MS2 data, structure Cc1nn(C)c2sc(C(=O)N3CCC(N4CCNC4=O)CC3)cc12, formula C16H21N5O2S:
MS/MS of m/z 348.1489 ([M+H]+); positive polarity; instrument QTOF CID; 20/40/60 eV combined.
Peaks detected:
tall [over 30%]: 179.028 196.109
medium [5 to 30%]: 110.007 348.149
short [up to 5%]: 125.072 87.056 168.078
CCS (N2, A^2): 180.9
